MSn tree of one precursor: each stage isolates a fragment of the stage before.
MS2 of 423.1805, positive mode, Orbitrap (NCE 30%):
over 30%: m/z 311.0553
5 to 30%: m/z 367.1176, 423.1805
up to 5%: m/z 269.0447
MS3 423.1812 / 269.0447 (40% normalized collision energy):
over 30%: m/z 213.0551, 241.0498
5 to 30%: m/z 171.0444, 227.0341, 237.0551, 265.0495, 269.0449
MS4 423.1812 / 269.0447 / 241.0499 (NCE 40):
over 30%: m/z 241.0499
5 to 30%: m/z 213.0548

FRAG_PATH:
C25H27O6+, minus C10H18O gives C15H9O5+, minus CO gives C14H9O4+
1. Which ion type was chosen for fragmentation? [M+H]+
2. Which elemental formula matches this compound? C25H26O6
3. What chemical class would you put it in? Flavonoids / Flavones
4. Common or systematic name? Mulberrin
5. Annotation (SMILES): c1cc(-c2oc3c(CC=C(C)C)c(O)cc(O)c3c(=O)c2CC=C(C)C)c(O)cc1O
6. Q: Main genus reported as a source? Morus
